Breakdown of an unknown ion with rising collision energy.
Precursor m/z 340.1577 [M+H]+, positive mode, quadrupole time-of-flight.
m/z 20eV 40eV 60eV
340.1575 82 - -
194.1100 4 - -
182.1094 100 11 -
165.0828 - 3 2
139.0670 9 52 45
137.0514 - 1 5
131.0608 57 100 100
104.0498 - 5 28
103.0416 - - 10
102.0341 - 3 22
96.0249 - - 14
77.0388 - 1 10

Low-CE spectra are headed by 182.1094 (C9H13FN3+); high-CE spectra are headed by 131.0608 (C8H7N2+).
fragments	182.1094 C9H13FN3+, 139.0670 C7H8FN2+, 131.0608 C8H7N2+, 104.0498 C7H6N+, 102.0341 C7H4N+, 96.0249 C5H3FN+
formula	C18H18FN5O
smiles	N#Cc1ccc(NCC(=O)N2CCN(c3ccc(F)cn3)CC2)cc1
